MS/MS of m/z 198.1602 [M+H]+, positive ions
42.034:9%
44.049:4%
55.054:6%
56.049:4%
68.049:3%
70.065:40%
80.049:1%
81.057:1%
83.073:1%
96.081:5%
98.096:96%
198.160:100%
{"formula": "C10H19N3O", "precursor_ion": "C10H20N3O+", "fragments": "98.096 C6H12N+; 96.081 C6H10N+; 70.065 C4H8N+; 55.054 C4H7+; 42.034 C2H4N+", "smiles": "N1CCN(C2CCCN(C)C2)C(=O)C1", "instrument": "Orbitrap ID-X, MSn scans merged into one pseudo-MS2", "collision_energy": "stepped or merged NCE 20/40/45/60"}
